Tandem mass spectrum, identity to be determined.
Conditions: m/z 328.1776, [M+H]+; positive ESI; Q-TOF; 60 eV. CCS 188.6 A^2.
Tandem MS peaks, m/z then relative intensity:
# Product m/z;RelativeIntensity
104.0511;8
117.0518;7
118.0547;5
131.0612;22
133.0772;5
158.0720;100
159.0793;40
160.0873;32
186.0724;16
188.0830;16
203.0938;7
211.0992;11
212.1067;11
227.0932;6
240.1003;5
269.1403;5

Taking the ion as [M+H]+, the neutral mass is 328.1776 - 1.0073 = 327.1703 Da.
Accurate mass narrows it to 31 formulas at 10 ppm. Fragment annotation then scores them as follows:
C17H21N5O2 +2.4 ppm, 92%
C12H22ClN9 +5.1 ppm, 47%
C12H19F2N9 -8.6 ppm, 86%
C22H21N3 -9.9 ppm, 72%
C15H20F3N5 +9.9 ppm, 87%
Best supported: C17H21N5O2, mass error +2.4 ppm, RDBE 10.
Given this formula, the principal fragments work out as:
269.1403 C15H17N4O+, loss of C2H5NO
227.0932 C12H11N4O+, loss of C5H11NO
211.0992 C12H11N4+, loss of C5H11NO2
203.0938 C10H11N4O+, loss of C7H11NO
188.0830 C10H10N3O+, loss of C7H12N2O
160.0873 C9H10N3+, loss of C8H12N2O2
158.0720 C9H8N3+, loss of C8H14N2O2
These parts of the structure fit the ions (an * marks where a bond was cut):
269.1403 *C1(NC(=O)c2cncc(-c3cnn(C)c3)c2)CCCC1
203.0938 *NC(=O)c1cncc(-c2cnn(C)c2)c1
188.0830 *C(=O)c1cncc(-c2cnn(C)c2)c1
160.0873 *c1cncc(-c2cnn(C)c2)c1
Our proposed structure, CNC(=O)C1(NC(=O)c2cncc(-c3cnn(C)c3)c2)CCCC1, matches the formula C17H21N5O2.
